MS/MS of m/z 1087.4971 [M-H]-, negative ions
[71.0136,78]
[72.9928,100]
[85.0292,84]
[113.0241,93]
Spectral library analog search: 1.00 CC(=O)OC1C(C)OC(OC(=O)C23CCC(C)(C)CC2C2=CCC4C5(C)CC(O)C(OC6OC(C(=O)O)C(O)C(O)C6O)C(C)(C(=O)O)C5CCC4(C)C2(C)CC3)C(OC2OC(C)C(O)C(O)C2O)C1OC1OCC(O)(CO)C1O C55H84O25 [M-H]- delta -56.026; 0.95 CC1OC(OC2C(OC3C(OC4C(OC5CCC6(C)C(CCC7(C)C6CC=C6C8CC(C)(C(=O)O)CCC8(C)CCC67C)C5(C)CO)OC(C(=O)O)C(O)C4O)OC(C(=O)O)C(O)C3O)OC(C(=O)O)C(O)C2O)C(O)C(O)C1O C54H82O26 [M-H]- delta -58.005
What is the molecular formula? C52H80O24
Which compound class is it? Prenol lipids / Terpene glycosides
To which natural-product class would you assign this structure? Terpenoids > Triterpenoids
Annotated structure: CC1OC(OC2C(OC(=O)C34CCC(C)(C)CC3C3=CCC5C6(C)CC(O)C(OC7OC(C(=O)O)C(O)C(O)C7O)C(C)(C(=O)O)C6CCC5(C)C3(C)CC4)OCC(O)C2O)C(O)C(O)C1OC1OCC(O)C(O)C1O
Exam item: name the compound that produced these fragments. 3-GluA-28-Xyl(1-4)Rha(1-2)Ara Medicagenic acid (NMR)
From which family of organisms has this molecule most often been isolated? Fabaceae
MS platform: Orbitrap ID-X
Energy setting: NCE 60
